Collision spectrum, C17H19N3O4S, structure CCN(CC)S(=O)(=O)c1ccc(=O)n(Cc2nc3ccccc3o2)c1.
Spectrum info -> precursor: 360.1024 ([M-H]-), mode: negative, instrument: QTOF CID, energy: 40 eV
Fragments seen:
less abundant [5 to 30%]:
93.023; 94.032; 109.017; 119.026; 136.042; 143.988; 170.059; 189.108; 201.032; 216.069; 216.074
abundant [over 30%]:
63.962; 64.970; 95.013; 118.029; 224.059
Ion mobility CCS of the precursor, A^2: 180.5
